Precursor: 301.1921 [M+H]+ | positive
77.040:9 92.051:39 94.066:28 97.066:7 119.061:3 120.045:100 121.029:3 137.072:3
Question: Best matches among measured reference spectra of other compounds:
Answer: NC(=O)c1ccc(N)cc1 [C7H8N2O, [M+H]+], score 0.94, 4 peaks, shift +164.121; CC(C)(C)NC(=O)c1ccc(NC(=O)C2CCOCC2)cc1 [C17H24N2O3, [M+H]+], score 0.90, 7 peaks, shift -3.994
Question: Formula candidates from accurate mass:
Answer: C13H27F3N2S (+0.4 ppm), C17H29ClO2 (-2.6 ppm), C18H24N2O2 (+3.5 ppm), C13H24F4N2O (+7.8 ppm), C11H21FN8O (+8.6 ppm); 19 CHNOPSFCl formulas within 10 ppm
Question: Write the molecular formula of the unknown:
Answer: C18H24N2O2
Question: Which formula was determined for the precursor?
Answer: C18H25N2O2+
Question: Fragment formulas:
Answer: 137.072 C7H9N2O+, 120.045 C7H6NO+, 97.066 C6H9O+, 94.066 C6H8N+, 92.051 C6H6N+, 77.040 C6H5+
Question: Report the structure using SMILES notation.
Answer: CC1(C)CC1C(=O)Nc1ccc(C(=O)NC2CCCC2)cc1
Question: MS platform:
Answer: Bruker timsTOF Pro 2
Question: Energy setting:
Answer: 60 eV
Question: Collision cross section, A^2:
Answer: 187.2
